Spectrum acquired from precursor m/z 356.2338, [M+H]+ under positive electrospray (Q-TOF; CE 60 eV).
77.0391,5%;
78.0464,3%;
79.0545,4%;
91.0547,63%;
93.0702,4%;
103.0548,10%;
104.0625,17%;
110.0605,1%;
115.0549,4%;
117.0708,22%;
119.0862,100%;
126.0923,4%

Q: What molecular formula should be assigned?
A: C21H29N3O2
Q: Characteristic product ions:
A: 91.0547 = benzyl/tropylium, 77.0391 = phenyl
Q: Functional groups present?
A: urea; benzene ring
Q: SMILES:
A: CCc1ccc(CN(C(=O)NCc2c(CC)noc2CC)C2CC2)cc1
